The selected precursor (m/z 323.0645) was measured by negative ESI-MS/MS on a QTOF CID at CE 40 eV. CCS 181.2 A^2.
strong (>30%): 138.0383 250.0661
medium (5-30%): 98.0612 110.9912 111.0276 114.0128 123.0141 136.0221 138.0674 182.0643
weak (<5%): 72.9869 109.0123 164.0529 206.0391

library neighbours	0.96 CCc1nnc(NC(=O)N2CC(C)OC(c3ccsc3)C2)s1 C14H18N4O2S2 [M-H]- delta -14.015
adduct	[M-H]-
candidate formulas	C13H16N4O2S2 (+1.0 ppm), C21H12N2S (-1.1 ppm), C23H13Cl (+3.7 ppm); 90 CHNOPSFCl formulas within 10 ppm
formula	C13H16N4O2S2
smiles	Cc1nnc(NC(=O)N2CC(C)OC(c3ccsc3)C2)s1
name	2-methyl-N-(5-methyl-1,3,4-thiadiazol-2-yl)-6-(thiophen-3-yl)morpholine-4-carboxamide
